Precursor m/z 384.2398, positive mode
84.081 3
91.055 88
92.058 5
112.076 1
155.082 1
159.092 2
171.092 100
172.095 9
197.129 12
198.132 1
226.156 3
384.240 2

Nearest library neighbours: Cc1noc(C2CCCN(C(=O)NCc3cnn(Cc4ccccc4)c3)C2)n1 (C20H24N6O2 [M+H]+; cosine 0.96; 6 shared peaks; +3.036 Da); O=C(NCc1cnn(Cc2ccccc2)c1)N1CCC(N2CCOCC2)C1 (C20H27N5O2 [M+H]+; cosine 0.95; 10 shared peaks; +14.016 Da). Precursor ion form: [M+H]+. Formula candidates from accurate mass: C21H29N5O2 (+1.0 ppm), C15H35Cl2N7 (-1.5 ppm), C13H34ClN9S (-5.5 ppm), C19H28F3N5 (+7.4 ppm); 34 CHNOPSFCl formulas within 10 ppm. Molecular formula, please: C21H29N5O2. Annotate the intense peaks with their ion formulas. 197.129 C10H17N2O2+; 171.092 C11H11N2+; 91.055 C7H7+. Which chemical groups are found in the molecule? amide; urea; benzene ring; piperidine; pyrazole. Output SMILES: CC(C)NC(=O)C1CCCN(C(=O)NCc2cnn(Cc3ccccc3)c2)C1. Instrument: Bruker timsTOF Pro 2. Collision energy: 20/40/60 eV combined. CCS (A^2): 199.3.
